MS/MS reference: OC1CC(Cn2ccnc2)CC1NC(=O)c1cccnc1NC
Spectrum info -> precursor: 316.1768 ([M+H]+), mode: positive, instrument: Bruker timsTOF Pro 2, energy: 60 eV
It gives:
77.0390	3 C6H5+
78.0349	66 C5H4N+
79.0557	4 C6H7+
80.0502	57 C5H6N+
92.0375	15 C5H4N2+
107.0610	55 C6H7N2+
108.0453	100 C6H6NO+
117.0453	6 C7H5N2+
119.0480	7
120.0323	5
134.0713	12 C7H8N3+
135.0564	55 C7H7N2O+
